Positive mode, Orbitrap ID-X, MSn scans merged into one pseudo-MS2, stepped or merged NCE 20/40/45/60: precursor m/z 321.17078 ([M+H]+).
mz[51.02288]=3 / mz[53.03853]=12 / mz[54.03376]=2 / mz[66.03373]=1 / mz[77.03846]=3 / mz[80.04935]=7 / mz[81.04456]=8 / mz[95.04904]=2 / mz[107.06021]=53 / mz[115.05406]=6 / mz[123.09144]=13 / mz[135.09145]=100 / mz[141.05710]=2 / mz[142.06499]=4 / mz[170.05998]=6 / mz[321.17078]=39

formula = C19H20N4O
fragments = 135.09145 C8H11N2+; 123.09144 C7H11N2+; 107.06021 C6H7N2+
rdbe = 12
groups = amide, benzene ring, pyrazole
smiles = O=C(NCc1cnn2c1CCCC2)c1ccc(-n2cccc2)cc1
